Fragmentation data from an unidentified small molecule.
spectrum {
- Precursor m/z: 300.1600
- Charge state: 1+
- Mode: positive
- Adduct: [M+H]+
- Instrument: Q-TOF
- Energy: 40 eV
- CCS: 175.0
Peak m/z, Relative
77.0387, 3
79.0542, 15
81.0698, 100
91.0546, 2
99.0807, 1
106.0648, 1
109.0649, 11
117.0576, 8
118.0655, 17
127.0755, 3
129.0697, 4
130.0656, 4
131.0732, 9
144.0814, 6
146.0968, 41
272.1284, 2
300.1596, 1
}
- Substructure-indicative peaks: 77.0387 = phenyl
- Write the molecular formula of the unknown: C18H21NO3
- Degrees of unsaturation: 9
- Predicted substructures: carboxylic acid, amide, benzene ring
- Canonical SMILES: O=C(O)C1CCC(C(=O)N2CC3(CC3)c3ccccc32)CC1
